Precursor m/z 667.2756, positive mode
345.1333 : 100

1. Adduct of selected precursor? [2M+Na]+
2. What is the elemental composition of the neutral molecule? C18H18N4O2
3. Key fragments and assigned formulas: 345.1333 C18H18N4NaO2+
4. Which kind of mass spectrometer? Bruker timsTOF Pro 2
5. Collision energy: stepped 20/40/60 eV
6. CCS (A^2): 265.4
